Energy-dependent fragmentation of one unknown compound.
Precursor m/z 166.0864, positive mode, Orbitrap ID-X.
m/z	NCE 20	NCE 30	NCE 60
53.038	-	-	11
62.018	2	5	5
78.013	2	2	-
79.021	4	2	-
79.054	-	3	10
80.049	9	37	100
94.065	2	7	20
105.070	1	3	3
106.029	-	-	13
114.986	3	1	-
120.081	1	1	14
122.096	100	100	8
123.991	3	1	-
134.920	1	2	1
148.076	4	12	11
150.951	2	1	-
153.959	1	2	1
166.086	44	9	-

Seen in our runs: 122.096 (C8H12N+) tops the low-energy scan, 80.049 (C5H6N+) tops the high-energy scan.
- Precursor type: [M+H]+
- Dominant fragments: 148.076 C9H10NO+; 122.096 C8H12N+; 120.081 C8H10N+; 106.029 C6H4NO+; 94.065 C6H8N+; 80.049 C5H6N+; 53.038 C4H5+
- What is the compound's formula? C9H11NO2
- Resolved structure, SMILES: O=C(O)c1cc2n(c1)CCCC2
- Name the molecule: 5,6,7,8-tetrahydroindolizine-2-carboxylic acid
